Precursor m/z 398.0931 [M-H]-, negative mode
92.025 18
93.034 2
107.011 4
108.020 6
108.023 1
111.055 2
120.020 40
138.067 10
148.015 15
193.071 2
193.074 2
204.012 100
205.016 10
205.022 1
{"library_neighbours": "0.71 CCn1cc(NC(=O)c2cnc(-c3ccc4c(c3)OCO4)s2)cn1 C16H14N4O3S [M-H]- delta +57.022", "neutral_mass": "399.1001", "candidate_formulas": "C8H21ClF3N9S2 (+0.5 ppm), C18H17N5O4S (+0.6 ppm), C19H13N9S (-2.7 ppm); 173 CHNOPSFCl formulas within 10 ppm", "formula": "C18H17N5O4S", "rdbe": "13", "smiles": "CN(C)C(=O)Cn1cc(NC(=O)c2cnc(-c3ccc4c(c3)OCO4)s2)cn1", "instrument": "Bruker timsTOF Pro 2", "collision_energy": "40 eV", "ccs": "204.9"}
